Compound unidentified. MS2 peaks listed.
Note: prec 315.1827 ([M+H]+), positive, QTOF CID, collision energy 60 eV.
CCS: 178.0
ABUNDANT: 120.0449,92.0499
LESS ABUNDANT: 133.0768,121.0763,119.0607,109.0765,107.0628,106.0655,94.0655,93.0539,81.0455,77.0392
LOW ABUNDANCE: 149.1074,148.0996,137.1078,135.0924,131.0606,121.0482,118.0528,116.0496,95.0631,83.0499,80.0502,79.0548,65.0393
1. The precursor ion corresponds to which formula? C17H23N4O2+
2. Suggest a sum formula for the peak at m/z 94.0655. C6H8N+
3. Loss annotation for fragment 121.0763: C10H14N2O2
4. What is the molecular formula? C17H22N4O2
5. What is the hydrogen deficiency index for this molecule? 9
6. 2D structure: CCn1cc(C2OCCC2CNC(=O)c2cccnc2C)cn1
